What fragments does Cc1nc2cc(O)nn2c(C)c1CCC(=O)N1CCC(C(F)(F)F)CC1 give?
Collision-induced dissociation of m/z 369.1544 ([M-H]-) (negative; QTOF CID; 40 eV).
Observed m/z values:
m/z: 174.068 162.068 216.078 154.067 369.157 194.080 112.057 134.062
relative abundance: 100 69 37 34 33 25 20 10
assignment: - [C8H8N3O-] [C11H10N3O2-] [C8H9FNO-] [C17H20F3N4O2-] [C8H11F3NO-] [C6H7FN-] -
